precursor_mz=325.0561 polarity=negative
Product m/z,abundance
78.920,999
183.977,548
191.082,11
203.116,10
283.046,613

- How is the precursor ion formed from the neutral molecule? [M-H]-
- Formula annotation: C14H19BrN2O2
- Assigned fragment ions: 283.046 C12H16BrN2O-, 183.977 C7H7BrN-, 78.920 Br-
- What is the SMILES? CC(=O)NC(C(=O)Nc1ccc(Br)c(C)c1)C(C)C
- Compound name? N-(4-bromo-3-methylphenyl)-2-acetamido-3-methylbutanamide
- MS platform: Bruker timsTOF Pro 2
- Collision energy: 40 eV
- Collision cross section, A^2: 173.0
